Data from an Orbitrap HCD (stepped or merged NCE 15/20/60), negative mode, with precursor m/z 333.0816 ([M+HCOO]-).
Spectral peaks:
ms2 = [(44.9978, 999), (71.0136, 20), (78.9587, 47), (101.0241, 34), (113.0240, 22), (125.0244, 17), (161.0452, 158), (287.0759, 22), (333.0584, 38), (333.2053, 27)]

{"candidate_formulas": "C12H16O8 (-3.9 ppm), C8H12F4N4O3 (-4.0 ppm), C7H18FN4O3PS (+4.4 ppm); 24 CHNOPSFCl formulas within 5 ppm", "formula": "C12H16O8", "smiles": "Cc1occc(=O)c1OC1OC(CO)C(O)C(O)C1O", "name": "Dianthoside"}
